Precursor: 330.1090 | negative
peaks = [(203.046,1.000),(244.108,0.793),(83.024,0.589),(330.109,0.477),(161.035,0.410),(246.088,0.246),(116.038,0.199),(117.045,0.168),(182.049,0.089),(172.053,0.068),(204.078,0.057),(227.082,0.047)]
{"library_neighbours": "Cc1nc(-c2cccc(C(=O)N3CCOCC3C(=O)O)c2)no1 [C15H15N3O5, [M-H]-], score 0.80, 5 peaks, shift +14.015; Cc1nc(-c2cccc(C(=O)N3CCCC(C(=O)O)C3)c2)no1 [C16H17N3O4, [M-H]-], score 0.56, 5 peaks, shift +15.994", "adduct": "[M-H]-", "formula": "C16H17N3O5", "fragments": "246.088 C12H12N3O3-, 244.108 C13H14N3O2-, 117.045 C7H5N2-, 116.038 C7H4N2-, 83.024 C3H3N2O-", "rdbe": "10", "groups": "carboxylic acid; amide; benzene ring; morpholine", "smiles": "Cc1nc(-c2cccc(C(=O)N3CCOC(CC(=O)O)C3)c2)no1", "instrument": "Bruker timsTOF Pro 2", "collision_energy": "stepped 20/40/60 eV", "ccs": "199.0"}
